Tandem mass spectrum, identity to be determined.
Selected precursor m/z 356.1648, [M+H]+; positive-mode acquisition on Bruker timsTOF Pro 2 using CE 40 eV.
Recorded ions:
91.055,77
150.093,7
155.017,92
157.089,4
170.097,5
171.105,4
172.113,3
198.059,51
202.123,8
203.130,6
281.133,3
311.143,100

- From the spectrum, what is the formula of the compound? C16H25N3O4S
- Deduced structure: COCC1(C(N)=O)CCCN1Cc1cccc(S(=O)(=O)N(C)C)c1
